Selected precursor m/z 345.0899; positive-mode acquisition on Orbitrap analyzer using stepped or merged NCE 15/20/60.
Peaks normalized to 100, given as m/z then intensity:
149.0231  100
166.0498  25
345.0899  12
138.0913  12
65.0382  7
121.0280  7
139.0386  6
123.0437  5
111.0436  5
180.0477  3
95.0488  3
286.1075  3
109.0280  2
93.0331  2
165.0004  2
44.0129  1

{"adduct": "[M+H]+", "candidate_formulas": "C17H16N2O4S (-1.3 ppm), C12H16F4N2O3S (+2.5 ppm), C8H16F4N2O8 (-4.8 ppm); 53 CHNOPSFCl formulas within 5 ppm", "formula": "C17H16N2O4S", "precursor_ion": "C17H17N2O4S+", "fragments": "166.0498 C8H8NO3+, 149.0231 C8H5O3+, 138.0913 C8H12NO+", "smiles": "Cc1cc(C)c(O)c(NC(=S)NC(=O)c2ccc3c(c2)OCO3)c1"}
